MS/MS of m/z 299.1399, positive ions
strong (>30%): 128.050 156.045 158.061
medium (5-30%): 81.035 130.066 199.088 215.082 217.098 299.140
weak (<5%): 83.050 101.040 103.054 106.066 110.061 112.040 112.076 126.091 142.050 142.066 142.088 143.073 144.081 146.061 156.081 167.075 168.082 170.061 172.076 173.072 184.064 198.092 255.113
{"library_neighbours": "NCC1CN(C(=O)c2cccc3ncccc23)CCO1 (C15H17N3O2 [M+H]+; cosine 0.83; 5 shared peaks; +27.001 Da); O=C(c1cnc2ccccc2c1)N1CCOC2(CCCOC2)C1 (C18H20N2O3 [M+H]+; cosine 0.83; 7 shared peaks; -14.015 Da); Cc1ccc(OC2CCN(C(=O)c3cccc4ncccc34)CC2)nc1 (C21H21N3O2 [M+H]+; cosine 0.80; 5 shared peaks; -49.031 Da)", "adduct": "[M+H]+", "neutral_mass": "298.1317", "candidate_formulas": "C17H18N2O3 (+3.0 ppm), C16H23ClO3 (-3.2 ppm), C14H22ClF3O (+5.0 ppm); 32 CHNOPSFCl formulas within 10 ppm", "formula": "C17H18N2O3", "fragments": "217.098 C12H13N2O2+; 158.061 C10H8NO+; 156.045 C10H6NO+; 130.066 C9H8N+; 128.050 C9H6N+", "groups": "amide, benzene ring, pyridine, morpholine", "smiles": "O=C(c1cnc2ccccc2c1)N1CCOCC12CCOC2", "name": "6-(quinoline-3-carbonyl)-2,9-dioxa-6-azaspiro[4.5]decane", "instrument": "Bruker timsTOF Pro 2", "collision_energy": "40 eV"}
